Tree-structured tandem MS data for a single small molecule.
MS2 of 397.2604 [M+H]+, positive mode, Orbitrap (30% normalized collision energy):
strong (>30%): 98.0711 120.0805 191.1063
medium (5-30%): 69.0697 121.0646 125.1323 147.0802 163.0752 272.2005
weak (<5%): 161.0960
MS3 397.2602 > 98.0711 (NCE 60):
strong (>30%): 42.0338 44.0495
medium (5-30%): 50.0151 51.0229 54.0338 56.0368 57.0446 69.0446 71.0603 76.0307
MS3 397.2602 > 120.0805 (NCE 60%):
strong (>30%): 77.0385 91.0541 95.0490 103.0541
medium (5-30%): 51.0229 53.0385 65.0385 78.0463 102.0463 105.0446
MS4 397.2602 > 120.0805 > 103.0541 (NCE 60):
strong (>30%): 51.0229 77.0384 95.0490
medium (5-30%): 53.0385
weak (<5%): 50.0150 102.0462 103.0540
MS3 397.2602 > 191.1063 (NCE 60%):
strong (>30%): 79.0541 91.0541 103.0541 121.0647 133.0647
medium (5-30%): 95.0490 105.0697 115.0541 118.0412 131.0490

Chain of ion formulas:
C23H33N4O2+ -(C19H25NO2)-> C4H8N3+
C23H33N4O2+ -(C15H23N3O2)-> C8H10N+ -(H3N)-> C8H7+
C23H33N4O2+ -(C11H18N4)-> C12H15O2+
Formula	C23H32N4O2
Smiles	CC(C)C1CCC(C(=O)NC(Cc2ccccc2)C(=O)Nc2cnn(C)c2)CC1
